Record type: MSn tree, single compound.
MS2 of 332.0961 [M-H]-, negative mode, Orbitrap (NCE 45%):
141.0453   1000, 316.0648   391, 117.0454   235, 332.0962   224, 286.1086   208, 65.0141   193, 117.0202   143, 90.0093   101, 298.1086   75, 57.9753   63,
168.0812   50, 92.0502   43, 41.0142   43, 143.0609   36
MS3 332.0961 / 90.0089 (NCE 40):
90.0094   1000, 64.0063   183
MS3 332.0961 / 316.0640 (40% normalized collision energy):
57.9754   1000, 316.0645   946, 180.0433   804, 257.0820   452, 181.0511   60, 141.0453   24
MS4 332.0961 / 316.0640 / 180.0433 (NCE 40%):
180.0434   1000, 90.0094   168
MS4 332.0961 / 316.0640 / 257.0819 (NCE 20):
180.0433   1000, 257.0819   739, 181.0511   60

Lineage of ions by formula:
C18H14N5S-, minus CH4 gives C17H10N5S-, minus CHNS gives C16H9N4-
{"formula": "C18H15N5S", "smiles": "n1c(SC)nc2c(cnn2-c2ccccc2)c1Nc1ccccc1"}
